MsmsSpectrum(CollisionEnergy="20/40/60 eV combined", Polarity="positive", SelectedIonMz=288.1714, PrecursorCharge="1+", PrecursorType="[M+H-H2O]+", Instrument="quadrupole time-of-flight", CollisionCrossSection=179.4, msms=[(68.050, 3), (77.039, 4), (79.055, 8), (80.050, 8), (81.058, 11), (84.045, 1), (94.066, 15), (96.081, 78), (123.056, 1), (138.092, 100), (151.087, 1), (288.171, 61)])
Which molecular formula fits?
C16H23N3O3
Tentative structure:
O=c1oc2ccccc2n1CCCN1CCN(CCO)CC1
